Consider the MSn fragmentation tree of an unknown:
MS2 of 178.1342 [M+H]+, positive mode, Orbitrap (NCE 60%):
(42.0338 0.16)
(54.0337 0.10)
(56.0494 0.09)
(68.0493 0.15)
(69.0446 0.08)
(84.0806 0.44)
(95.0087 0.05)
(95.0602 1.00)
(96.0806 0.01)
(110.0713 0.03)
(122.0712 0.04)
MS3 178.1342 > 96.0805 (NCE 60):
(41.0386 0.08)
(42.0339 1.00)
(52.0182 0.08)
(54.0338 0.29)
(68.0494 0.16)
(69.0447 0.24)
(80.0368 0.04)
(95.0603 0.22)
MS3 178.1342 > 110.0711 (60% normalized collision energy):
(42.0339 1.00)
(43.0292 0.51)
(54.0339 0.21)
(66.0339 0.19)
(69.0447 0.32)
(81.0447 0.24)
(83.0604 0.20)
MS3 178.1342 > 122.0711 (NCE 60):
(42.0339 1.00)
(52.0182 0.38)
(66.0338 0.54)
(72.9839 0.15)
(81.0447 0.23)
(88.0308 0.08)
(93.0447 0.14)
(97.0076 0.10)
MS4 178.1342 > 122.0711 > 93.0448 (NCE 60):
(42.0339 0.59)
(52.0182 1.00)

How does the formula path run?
C10H16N3+ -(C5H8)-> C5H8N3+
C10H16N3+ -(C4H8)-> C6H8N3+ -(CH3N)-> C5H5N2+
{"formula": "C10H15N3", "class": "Organonitrogen compounds / Amines", "smiles": "c1cnc(N2CCCCC2)c(C)n1", "name": "Modaline"}
